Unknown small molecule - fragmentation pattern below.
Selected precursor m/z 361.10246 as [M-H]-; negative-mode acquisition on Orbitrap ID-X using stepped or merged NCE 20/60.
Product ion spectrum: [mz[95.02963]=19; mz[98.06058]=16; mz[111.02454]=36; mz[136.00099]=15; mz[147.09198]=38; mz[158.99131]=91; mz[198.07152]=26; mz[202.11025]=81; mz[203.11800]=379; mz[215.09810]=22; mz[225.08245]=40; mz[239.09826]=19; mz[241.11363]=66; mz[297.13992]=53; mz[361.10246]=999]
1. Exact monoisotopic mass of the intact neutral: 362.1100
2. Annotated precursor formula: C18H18FN2O3S-
3. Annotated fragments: 203.11800 C12H15N2O-; 202.11025 C12H14N2O-; 147.09198 C9H11N2-
4. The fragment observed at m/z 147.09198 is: C9H11N2-
5. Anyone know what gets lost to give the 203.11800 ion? C6H3FO2S
6. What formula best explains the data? C18H19FN2O3S
7. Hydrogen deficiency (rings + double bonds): 10
8. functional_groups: lactam; aniline nitrogen; sulfonamide; benzene ring; aryl fluoride
9. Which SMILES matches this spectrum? Cc1ccc(NS(=O)(=O)c2ccc(F)cc2)cc1N1CCCCC1=O
